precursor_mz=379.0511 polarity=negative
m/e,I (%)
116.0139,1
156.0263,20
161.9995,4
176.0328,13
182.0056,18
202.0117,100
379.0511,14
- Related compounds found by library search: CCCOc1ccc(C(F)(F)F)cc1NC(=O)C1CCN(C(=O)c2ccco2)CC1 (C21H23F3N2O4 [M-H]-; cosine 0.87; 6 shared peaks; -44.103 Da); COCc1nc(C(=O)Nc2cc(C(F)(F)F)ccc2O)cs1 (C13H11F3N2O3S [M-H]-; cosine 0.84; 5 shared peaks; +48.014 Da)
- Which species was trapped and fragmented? [M-H]-
- Suggest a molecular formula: C15H10F6N2O3
- Peak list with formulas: 202.0117 C8H3F3NO2-; 182.0056 C8H2F2NO2-; 176.0328 C7H5F3NO-; 161.9995 C8HFNO2-; 156.0263 C7H4F2NO-
- Proposed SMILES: O=C(Nc1cc(C(F)(F)F)ccc1O)Nc1cc(C(F)(F)F)ccc1O
- Which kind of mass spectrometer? Orbitrap ID-X
- Energy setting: merged NCE 15/20/60
